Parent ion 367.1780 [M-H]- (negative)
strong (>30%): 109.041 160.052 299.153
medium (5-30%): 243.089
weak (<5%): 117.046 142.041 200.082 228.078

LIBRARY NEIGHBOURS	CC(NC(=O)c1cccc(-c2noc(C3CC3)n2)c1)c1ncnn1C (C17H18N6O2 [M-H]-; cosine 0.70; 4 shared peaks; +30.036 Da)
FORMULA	C20H24N4O3
FRAGMENTS	299.153 C16H19N4O2-, 243.089 C12H11N4O2-, 228.078 C12H10N3O2-, 200.082 C11H10N3O-, 160.052 C8H6N3O-, 117.046 C7H5N2-, 109.041 C5H5N2O-
SMILES	CC(C)(C)N1CC(NC(=O)c2cccc(-c3noc(C4CC4)n3)c2)CC1=O
INSTRUMENT	Bruker timsTOF Pro 2
COLLISION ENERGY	40 eV
CCS	204.8
